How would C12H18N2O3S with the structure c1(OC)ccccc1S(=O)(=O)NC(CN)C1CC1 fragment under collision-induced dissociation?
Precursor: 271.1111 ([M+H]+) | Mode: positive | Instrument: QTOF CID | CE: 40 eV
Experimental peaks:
```text
67.0548 | 62
69.0579 | 40
77.0400 | 73
82.0659 | 72
84.0815 | 999
171.0127 | 21
```
Ion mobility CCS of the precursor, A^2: 161.3
